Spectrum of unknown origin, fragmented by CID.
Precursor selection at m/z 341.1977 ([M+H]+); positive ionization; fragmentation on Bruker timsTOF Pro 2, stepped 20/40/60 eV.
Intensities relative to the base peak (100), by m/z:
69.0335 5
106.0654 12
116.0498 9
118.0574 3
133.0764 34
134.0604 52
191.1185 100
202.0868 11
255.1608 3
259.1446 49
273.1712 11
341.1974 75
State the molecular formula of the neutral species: C19H24N4O2. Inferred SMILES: Cc1nccn1CCCNC(=O)c1ccccc1N(C)C(=O)C1CC1.
